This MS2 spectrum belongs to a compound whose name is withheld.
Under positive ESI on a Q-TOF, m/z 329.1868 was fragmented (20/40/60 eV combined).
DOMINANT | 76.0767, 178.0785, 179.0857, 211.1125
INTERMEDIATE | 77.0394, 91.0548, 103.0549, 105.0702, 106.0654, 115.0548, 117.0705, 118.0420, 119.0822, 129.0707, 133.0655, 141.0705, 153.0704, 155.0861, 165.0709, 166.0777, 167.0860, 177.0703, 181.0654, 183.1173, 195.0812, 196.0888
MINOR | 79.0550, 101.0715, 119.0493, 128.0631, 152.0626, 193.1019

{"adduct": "[M+H]+", "formula": "C19H24N2O3", "smiles": "COc1cccc(CC(NC(=O)NCC(C)O)c2ccccc2)c1"}
